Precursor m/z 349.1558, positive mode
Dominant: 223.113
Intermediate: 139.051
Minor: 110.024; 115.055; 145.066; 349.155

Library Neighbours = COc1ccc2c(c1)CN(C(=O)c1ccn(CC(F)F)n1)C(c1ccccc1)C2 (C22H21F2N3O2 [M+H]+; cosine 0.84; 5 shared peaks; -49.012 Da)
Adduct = [M+H]+
Formula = C21H20N2O3
Fragments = 223.113 C16H15O+; 139.051 C6H7N2O2+
Smiles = O=C(c1ncoc1C)N1Cc2cc(OC)ccc2CC1c1ccccc1
Instrument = Bruker timsTOF Pro 2
Collision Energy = 20 eV
Ccs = 180.6
